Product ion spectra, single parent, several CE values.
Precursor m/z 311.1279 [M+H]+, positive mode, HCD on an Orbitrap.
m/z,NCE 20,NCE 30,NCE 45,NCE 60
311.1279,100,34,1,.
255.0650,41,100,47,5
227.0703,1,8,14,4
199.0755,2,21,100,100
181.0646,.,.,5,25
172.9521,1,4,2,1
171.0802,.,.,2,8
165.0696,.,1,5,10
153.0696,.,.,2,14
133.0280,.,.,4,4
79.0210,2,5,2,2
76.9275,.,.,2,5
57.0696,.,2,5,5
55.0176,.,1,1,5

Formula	C19H18O4
Smiles	CCCCOc1ccc(-c2cc3ccc(O)cc3oc2=O)cc1
